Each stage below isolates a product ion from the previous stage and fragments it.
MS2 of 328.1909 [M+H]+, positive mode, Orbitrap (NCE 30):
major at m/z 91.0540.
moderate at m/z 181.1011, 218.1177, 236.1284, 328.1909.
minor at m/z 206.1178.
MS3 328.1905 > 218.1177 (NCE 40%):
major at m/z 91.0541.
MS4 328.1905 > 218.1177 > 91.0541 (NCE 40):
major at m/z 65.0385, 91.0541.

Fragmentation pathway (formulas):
C20H26NO3+ -(C7H10O)-> C13H16NO2+ -(C6H9NO2)-> C7H7+
Formula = C20H25NO3
Smiles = OCC1CN(Cc2ccccc2)CC(COCc2ccccc2)O1
